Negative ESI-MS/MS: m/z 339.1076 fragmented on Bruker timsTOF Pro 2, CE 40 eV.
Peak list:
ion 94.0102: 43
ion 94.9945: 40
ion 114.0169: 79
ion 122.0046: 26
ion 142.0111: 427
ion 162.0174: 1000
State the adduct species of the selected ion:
[M-H]-
Mass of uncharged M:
340.1147
What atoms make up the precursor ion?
C15H14F3N4O2-
Peak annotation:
162.0174 C6H3F3NO-; 142.0111 C6H2F2NO-
Annotation, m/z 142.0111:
C6H2F2NO-
The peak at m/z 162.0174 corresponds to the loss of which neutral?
C9H11N3O
Give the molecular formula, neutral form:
C15H15F3N4O2
Unsaturation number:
9
Predicted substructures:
amide, pyridine, trifluoromethyl
Molecular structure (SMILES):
CN(C)c1ncccc1CNC(=O)c1ccc(C(F)(F)F)c(=O)[nH]1
